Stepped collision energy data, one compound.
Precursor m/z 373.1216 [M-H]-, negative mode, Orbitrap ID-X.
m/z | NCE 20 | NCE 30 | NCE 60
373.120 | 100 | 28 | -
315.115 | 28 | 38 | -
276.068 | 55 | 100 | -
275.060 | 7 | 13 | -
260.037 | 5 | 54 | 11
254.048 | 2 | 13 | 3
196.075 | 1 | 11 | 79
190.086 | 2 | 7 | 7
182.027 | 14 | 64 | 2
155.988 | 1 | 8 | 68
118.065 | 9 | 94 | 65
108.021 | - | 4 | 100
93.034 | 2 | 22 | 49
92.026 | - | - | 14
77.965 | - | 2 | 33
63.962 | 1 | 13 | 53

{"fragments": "315.115 C17H19N2O2S-; 275.060 C14H13NO3S-; 182.027 C8H8NO2S-; 155.988 C6H4O3S-; 118.065 C8H8N-; 93.034 C6H5O-; 92.026 C6H4O-; 77.965 NO2S-", "formula": "C19H22N2O4S", "smiles": "CC(NS(=O)(=O)c1ccc(OCC(=O)NC2CC2)cc1)c1ccccc1", "name": "N-cyclopropyl-2-(4-{[(1-phenylethyl)amino]sulfonyl}phenoxy)acetamide"}
